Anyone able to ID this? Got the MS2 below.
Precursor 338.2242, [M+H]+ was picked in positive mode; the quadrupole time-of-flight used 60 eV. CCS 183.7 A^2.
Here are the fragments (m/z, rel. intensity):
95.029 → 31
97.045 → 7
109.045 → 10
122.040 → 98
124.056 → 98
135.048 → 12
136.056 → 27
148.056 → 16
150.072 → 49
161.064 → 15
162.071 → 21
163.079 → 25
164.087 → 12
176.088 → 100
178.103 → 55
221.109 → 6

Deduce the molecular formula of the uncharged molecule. C18H28FN3O2. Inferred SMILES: CC(C)CC(CO)NC(=O)NCC1CCN(c2ccc(F)cc2)C1.
